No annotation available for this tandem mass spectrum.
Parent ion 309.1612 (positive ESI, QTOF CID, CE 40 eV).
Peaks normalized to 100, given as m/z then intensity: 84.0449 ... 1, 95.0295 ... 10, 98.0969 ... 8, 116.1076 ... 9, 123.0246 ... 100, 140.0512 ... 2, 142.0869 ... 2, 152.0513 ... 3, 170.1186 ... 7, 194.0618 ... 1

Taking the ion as [M+H]+, the neutral mass is 309.1612 - 1.0073 = 308.1539 Da.
Formula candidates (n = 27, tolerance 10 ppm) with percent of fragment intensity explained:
C16H21FN2O3 +1.0 ppm, 100%
C19H20N2O2 +4.7 ppm, 93%
C24H20 -8.4 ppm, 70%
C12H17FN8O +9.7 ppm, 95%
Result: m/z 170.1186 explained (C9H16NO2+, C16H21FN2O3); not explained (C12H17FN8O).
The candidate C16H21FN2O3 wins on explained fragment intensity; error +1.0 ppm, RDBE 7.
Consistent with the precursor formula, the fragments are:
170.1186 C9H16NO2+, loss of C7H6FNO
123.0246 C7H4FO+, loss of C9H18N2O2
116.1076 C6H14NO+, loss of C10H8FNO2
98.0969 C6H12N+, loss of C10H10FNO3
95.0295 C6H4F+, loss of C10H18N2O3
Cleavage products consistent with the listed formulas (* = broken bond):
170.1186 *CCC(=O)N1CC(C)OC(C)C1
123.0246 *C(=O)c1ccc(F)cc1
116.1076 *N1CC(C)OC(C)C1
95.0295 *c1ccc(F)cc1
Assigned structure CC1CN(C(=O)CCNC(=O)c2ccc(F)cc2)CC(C)O1; molecular formula C16H21FN2O3.
